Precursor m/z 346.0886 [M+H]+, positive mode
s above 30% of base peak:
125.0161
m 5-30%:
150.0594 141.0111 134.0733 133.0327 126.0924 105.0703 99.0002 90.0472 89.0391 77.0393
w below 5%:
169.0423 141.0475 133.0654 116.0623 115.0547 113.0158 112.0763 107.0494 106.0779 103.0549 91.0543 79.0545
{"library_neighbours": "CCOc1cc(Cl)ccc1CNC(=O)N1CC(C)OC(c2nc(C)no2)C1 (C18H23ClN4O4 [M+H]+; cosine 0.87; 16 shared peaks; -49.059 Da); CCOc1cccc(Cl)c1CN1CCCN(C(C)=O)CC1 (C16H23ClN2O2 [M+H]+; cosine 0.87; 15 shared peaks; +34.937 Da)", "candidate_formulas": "C15H20ClNO4S (+3.4 ppm), C12H24ClNO4S2 (-6.4 ppm), C11H13ClF5N5 (+9.7 ppm); 88 CHNOPSFCl formulas within 10 ppm", "formula": "C15H20ClNO4S", "fragments": "141.0111 C7H6ClO+; 125.0161 C7H6Cl+; 89.0391 C7H5+", "diagnostic_ions": "125.0161 = chlorobenzyl, 77.0393 = phenyl", "smiles": "Cc1cc(Cl)ccc1OC(C)C(=O)NC1CCS(=O)(=O)CC1", "name": "2-(4-chloro-2-methylphenoxy)-N-(1,1-dioxo-1lambda6-thian-4-yl)propanamide", "instrument": "Bruker timsTOF Pro 2", "collision_energy": "60 eV", "ccs": "183.0"}
